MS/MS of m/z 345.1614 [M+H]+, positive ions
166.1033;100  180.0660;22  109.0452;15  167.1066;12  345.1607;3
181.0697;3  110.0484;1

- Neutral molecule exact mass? 344.1536
- Formulas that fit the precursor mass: C19H21FN2O3 (+1.5 ppm), C16H22F2N2O4 (-1.9 ppm), C15H20N8S (+2.8 ppm); 63 CHNOPSFCl formulas within 10 ppm
- Give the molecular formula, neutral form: C19H21FN2O3
- Give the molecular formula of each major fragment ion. 180.0660 C9H10NO3+; 166.1033 C10H13FN+; 109.0452 C7H6F+
- Peaks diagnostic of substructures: 109.0452 = fluorobenzyl
- Output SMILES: COC(=O)c1c(C)[nH]c(C(=O)N(Cc2ccccc2F)C2CC2)c1C
- MS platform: Bruker timsTOF Pro 2
- Which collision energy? 20 eV
- Collision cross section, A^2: 181.2
